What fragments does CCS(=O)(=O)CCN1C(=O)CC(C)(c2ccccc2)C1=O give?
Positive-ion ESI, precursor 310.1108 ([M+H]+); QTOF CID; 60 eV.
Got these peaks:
(65.039, 3) | (77.040, 2) "C6H5+" | (91.055, 83) "C7H7+" | (103.055, 10) "C8H7+" | (105.071, 2) "C8H9+" | (115.055, 100) "C9H7+" | (117.070, 62) "C9H9+" | (121.065, 2) | (127.055, 7) "C10H7+" | (131.073, 3) "C9H9N+" | (144.082, 4) "C10H10N+" | (155.050, 2) "C11H7O+" | (188.108, 6) "C12H14NO+"
Collision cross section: 165.6
